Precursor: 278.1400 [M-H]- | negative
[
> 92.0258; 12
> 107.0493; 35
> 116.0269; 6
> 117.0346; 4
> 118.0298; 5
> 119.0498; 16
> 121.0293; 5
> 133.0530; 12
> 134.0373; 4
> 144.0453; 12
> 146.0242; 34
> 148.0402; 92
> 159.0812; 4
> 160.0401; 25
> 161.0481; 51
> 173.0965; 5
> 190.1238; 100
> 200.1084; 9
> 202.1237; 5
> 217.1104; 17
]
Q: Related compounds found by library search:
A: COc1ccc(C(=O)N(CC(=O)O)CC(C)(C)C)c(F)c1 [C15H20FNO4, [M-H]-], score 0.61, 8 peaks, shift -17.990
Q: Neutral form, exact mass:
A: 279.1471
Q: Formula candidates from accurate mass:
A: C15H21NO4 (+0.8 ppm), C13H26FNS2 (-6.4 ppm), C13H18FN5O (-8.1 ppm); 13 CHNOPSFCl formulas within 10 ppm
Q: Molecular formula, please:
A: C15H21NO4
Q: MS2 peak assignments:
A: 217.1104 C13H15NO2-; 190.1238 C12H16NO-; 161.0481 C9H7NO2-; 160.0401 C9H6NO2-; 148.0402 C8H6NO2-; 146.0242 C8H4NO2-; 119.0498 C8H7O-; 107.0493 C7H7O-
Q: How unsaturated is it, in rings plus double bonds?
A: 6
Q: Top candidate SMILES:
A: COc1ccc(C(=O)N(CC(=O)O)CC(C)(C)C)cc1
Q: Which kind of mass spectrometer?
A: Bruker timsTOF Pro 2
Q: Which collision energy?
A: 40 eV
Q: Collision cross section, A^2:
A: 172.7
